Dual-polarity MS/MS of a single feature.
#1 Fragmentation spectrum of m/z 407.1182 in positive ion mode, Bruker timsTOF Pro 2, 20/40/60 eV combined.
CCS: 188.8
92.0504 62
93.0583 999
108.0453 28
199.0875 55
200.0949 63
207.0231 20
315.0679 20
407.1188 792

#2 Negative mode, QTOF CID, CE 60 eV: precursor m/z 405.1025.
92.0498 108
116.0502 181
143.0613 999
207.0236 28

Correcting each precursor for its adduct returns 406.1109 from 407.1182 as [M+H]+; 406.1098 from 405.1025 as [M-H]-.
formula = C21H18N4O3S
fragments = from the [M-H]- precursor, 143.0613 C9H7N2-; 92.0498 C6H6N-
smiles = O=S(=O)(Nc1ccc(OCc2ccncc2)cc1)c1cnn(-c2ccccc2)c1
